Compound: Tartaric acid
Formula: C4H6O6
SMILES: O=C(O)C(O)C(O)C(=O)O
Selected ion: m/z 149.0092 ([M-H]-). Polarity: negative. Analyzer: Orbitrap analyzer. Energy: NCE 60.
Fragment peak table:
41.0029;68 C2HO-
43.0185;99 C2H3O-
44.9978;46 CHO2-
59.0134;40 C2H3O2-
72.9927;100 C2HO3-
87.0082;10 C3H3O3-
